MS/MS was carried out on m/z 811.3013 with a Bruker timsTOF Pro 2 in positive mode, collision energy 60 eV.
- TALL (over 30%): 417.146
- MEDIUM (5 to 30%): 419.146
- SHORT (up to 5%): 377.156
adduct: [2M+Na]+
formula: C19H26N2O5S
